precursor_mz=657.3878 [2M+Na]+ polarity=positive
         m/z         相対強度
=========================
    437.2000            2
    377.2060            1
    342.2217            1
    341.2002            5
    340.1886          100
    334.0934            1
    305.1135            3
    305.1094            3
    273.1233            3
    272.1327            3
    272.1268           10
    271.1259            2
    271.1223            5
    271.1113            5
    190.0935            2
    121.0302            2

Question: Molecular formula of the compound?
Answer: C19H27NO3
Question: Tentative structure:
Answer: COCC1CCN(C(=O)c2cccc(OCC=C(C)C)c2)CC1
Question: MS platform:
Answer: Bruker timsTOF Pro 2
Question: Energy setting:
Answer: 60 eV
Question: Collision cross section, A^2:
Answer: 273.1
